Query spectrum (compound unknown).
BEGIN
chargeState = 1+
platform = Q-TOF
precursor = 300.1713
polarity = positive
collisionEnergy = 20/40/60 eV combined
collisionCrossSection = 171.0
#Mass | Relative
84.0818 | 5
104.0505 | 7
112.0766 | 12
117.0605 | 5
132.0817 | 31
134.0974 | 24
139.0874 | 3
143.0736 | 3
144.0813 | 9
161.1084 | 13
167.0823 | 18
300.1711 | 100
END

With [M+H]+ as the ion type, we get M = 300.1713 - 1.0073 = 299.1640.
Candidate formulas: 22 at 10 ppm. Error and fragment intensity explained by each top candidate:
C14H22FN3O3 -1.7 ppm, 87%
C17H21N3O2 +2.2 ppm, 96%
C10H18FN9O +7.3 ppm, 83%
C14H25N3O2S -9.1 ppm, 87%
Best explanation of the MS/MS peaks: C17H21N3O2 (+2.2 ppm, RDBE 9).
Assign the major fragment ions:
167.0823 C8H11N2O2+, loss of C9H11N
161.1084 C10H13N2+, loss of C7H9NO2
144.0813 C10H10N+, loss of C7H12N2O2
143.0736 C10H9N+, loss of C7H13N2O2
134.0974 C9H12N+, loss of C8H10N2O2
132.0817 C9H10N+, loss of C8H12N2O2
112.0766 C6H10NO+, loss of C11H12N2O
104.0505 C7H6N+, loss of C10H16N2O2
84.0818 C5H10N+, loss of C12H12N2O2
Candidate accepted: O=C1CCCCC(C(=O)N2CCC=C(c3ccncc3)C2)N1, C17H21N3O2.
